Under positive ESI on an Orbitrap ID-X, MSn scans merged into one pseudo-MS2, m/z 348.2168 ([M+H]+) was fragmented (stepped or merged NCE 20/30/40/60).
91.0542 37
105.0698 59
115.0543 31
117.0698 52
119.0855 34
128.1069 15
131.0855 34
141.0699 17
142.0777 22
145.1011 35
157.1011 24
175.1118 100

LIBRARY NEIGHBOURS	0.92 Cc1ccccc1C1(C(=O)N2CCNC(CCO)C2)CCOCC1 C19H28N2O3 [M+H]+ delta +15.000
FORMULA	C20H29NO4
FRAGMENTS	175.1118 C12H15O+; 145.1011 C11H13+; 117.0698 C9H9+; 105.0698 C8H9+; 91.0542 C7H7+
RDBE	7
SMILES	COCC1(O)CCN(C(=O)C2(c3ccc(C)cc3)CCOCC2)CC1
